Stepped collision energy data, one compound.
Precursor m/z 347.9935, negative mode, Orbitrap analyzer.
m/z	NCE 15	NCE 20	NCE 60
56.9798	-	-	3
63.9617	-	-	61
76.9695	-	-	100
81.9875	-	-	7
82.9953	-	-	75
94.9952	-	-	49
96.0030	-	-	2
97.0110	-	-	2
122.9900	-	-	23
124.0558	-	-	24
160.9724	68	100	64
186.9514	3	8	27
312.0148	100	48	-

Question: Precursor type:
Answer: [M+Cl]-
Question: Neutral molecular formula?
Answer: C13H12FNO3S2
Question: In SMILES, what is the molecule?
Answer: Cc1ccc(F)cc1NC(=O)CS(=O)(=O)c1cccs1
